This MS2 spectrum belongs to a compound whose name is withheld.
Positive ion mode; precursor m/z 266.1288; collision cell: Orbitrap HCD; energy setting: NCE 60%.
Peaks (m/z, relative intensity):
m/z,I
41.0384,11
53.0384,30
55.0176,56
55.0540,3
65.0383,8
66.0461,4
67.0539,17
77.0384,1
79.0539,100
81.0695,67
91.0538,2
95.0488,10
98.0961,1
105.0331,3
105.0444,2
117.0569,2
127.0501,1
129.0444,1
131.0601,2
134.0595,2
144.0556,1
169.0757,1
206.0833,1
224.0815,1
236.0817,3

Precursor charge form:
[M+H]+
What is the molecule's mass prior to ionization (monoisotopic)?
265.1215
Molecular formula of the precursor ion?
C16H16N3O+
Peak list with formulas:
81.0695 C6H9+, 79.0539 C6H7+, 67.0539 C5H7+, 53.0384 C4H5+, 41.0384 C3H5+
Calculated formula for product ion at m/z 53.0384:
C4H5+
Determine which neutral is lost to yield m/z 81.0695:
C10H7N3O
Top-ranked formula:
C16H15N3O
Rings/DBs:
11
Which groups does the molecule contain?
benzene ring, indole
Inferred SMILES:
c12cc[nH]c1cccc2-c1noc(C2CC2C2CC2)n1
Proposed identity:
4-{5-[(1R,2S)-[1,1'-bi(cyclopropane)]-2-yl]-1,2,4-oxadiazol-3-yl}-1H-indole
